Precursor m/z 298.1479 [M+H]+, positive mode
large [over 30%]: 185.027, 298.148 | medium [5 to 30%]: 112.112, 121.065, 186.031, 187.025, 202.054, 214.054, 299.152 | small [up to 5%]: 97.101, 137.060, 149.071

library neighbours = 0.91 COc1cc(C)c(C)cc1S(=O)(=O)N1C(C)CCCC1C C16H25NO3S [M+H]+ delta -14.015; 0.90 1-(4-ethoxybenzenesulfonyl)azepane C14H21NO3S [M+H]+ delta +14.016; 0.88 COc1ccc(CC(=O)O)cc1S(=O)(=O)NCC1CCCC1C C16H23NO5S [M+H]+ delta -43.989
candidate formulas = C13H17F2N5O (+1.7 ppm), C15H23NO3S (+2.6 ppm), C12H21F2NO5 (+6.2 ppm), C14H26Cl2FN (-6.8 ppm), C12H27NO3S2 (-8.8 ppm); 19 CHNOPSFCl formulas within 10 ppm
formula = C15H23NO3S
fragments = 214.054 C9H12NO3S+, 202.054 C8H12NO3S+, 185.027 C8H9O3S+, 121.065 C8H9O+, 112.112 C7H14N+
rdbe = 5
smiles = CCOc1ccc(S(=O)(=O)N2CCCCC2CC)cc1
name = (2R)-1-(4-ethoxybenzenesulfonyl)-2-ethylpiperidine
instrument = Bruker timsTOF Pro 2
collision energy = 20 eV
ccs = 166.8
